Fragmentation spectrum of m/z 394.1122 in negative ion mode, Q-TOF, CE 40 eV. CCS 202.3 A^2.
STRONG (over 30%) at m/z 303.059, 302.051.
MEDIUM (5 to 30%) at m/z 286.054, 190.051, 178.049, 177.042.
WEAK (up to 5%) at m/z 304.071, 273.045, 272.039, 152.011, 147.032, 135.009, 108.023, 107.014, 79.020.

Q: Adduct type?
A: [M-H]-
Q: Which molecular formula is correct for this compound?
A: C22H21NO4S
Q: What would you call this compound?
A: 4-(benzyloxy)-2-[2-(thiophen-3-yl)morpholine-4-carbonyl]phenol
Q: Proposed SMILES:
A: O=C(c1cc(OCc2ccccc2)ccc1O)N1CCOC(c2ccsc2)C1
